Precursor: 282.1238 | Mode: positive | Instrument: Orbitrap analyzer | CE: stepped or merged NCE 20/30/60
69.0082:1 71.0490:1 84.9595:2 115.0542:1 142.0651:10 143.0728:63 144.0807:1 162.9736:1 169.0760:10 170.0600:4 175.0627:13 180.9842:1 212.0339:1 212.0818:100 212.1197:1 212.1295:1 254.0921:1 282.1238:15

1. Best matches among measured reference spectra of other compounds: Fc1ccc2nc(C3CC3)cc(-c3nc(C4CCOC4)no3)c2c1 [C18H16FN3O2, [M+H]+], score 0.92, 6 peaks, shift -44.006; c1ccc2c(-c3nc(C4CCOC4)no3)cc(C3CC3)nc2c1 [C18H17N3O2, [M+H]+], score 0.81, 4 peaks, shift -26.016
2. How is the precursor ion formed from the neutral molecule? [M+H]+
3. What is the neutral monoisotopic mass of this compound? 281.1164
4. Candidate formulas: C16H15N3O2 (+0.3 ppm), C8H19N5O4S (+2.7 ppm), C13H16FN3O3 (-3.7 ppm); 12 CHNOPSFCl formulas within 5 ppm
5. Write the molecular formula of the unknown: C16H15N3O2
6. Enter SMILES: Cc1ccnc2ccc(-c3nc(C4CCCO4)no3)cc12
